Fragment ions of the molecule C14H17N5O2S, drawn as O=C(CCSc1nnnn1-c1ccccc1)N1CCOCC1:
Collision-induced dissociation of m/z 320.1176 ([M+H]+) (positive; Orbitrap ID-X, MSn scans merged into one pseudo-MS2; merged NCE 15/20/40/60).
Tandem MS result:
MAJOR, >30% at m/z 174.0583	142.0861	233.0492	88.0755	151.0323	55.0178.
MODERATE, 5-30% at m/z 70.0285	320.1173	42.0338	58.9948	114.0547	93.0572	118.0525	65.0385.
MINOR, <5% at m/z 86.9897	86.0598	70.0649	92.0494.
